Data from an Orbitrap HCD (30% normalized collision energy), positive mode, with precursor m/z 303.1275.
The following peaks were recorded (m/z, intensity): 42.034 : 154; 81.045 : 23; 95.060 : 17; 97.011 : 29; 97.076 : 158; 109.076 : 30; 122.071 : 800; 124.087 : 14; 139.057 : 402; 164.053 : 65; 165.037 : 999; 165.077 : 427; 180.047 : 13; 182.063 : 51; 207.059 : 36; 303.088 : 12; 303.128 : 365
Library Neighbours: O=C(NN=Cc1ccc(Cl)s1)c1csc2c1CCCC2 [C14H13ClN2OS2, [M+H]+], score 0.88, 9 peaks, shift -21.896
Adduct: [M+H]+
Formula: C15H18N4OS
Fragments: 207.059 C10H11N2OS+; 182.063 C9H12NOS+; 165.077 C7H9N4O+; 165.037 C9H9OS+; 164.053 C9H10NS+; 139.057 C8H11S+; 122.071 C6H8N3+; 97.076 C5H9N2+
Smiles: Cc1nn(C)cc1C=NNC(=O)c1csc2c1CCCC2
